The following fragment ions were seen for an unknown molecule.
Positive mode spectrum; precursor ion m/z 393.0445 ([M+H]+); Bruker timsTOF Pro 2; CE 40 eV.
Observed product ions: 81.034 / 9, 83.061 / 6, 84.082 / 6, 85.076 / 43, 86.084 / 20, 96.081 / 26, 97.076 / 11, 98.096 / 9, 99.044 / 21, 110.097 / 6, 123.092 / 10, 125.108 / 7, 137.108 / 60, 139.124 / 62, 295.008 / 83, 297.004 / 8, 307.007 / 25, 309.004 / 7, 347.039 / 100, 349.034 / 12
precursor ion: C15H19Cl2N2O4S+
fragments: 347.039 C14H17Cl2N2O2S+, 295.008 C10H13Cl2N2O2S+, 139.124 C8H15N2+
neutral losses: CH2O2 (formic acid (or H2O + CO)) to 347.039
formula: C15H18Cl2N2O4S
rdbe: 7
groups: carboxylic acid; tertiary amine; sulfonamide; benzene ring; piperazine; aryl chloride
smiles: c1(S(=O)(=O)N2CCN(C(C(=O)O)C3CC3)CC2)ccc(Cl)c(Cl)c1
